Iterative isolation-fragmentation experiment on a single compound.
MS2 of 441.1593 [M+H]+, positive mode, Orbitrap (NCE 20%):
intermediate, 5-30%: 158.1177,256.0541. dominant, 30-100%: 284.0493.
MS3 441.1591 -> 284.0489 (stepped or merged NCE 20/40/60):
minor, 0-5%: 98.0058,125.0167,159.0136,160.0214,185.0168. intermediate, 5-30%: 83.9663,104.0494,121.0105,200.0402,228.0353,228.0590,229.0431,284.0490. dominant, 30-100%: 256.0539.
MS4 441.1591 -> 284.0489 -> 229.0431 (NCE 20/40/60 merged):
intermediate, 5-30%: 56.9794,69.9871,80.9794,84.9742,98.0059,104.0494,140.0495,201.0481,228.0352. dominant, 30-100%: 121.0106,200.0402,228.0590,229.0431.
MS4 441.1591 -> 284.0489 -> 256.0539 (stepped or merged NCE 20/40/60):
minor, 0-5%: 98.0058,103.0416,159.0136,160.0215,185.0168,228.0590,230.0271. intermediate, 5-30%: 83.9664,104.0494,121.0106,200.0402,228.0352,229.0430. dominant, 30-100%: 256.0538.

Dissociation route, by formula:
C22H25N4O4S+ -(C8H15NO2)-> C14H10N3O2S+ -(C2HNO)-> C12H9N2OS+
C22H25N4O4S+ -(C8H15NO2)-> C14H10N3O2S+ -(CO)-> C13H10N3OS+
formula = C22H24N4O4S
smiles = CCOC(=O)C1CCN(C(=O)Cn2nc(C)c3sc(-c4ccccc4)nc3c2=O)CC1
name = ETHYL 1-(2-{7-METHYL-4-OXO-2-PHENYL-4H,5H-[1,3]THIAZOLO[4,5-D]PYRIDAZIN-5-YL}ACETYL)PIPERIDINE-4-CARBOXYLATE
